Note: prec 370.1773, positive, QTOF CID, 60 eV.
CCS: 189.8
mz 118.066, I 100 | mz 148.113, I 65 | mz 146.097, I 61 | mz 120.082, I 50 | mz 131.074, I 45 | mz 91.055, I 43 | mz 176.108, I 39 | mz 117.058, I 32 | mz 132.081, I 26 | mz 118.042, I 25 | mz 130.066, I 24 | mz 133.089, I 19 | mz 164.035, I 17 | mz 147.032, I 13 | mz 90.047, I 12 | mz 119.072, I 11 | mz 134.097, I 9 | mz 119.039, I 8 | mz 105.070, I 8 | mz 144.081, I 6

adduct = [M+H]+
formula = C20H23N3O4
fragments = 148.113 C10H14N+; 146.097 C10H12N+; 131.074 C9H9N+; 120.082 C8H10N+; 118.066 C8H8N+
diagnostic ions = 91.055 = benzyl/tropylium
smiles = Cc1ccc(C(=O)N(C)Cc2ccccc2N2CCOCC2)cc1[N+](=O)[O-]
